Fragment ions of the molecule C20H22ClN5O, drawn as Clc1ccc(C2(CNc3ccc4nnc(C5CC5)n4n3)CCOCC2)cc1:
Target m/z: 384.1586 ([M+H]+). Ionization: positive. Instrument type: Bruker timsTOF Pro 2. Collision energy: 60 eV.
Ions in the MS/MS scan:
```
188.0929 ... 0.026;
176.0937 ... 0.038;
161.0830 ... 1.000;
159.0672 ... 0.084;
145.0512 ... 0.047;
133.0516 ... 0.053;
125.0160 ... 0.085;
82.0529 ... 0.047;
81.0453 ... 0.027;
79.0294 ... 0.026
```
Ion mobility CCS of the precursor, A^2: 191.9
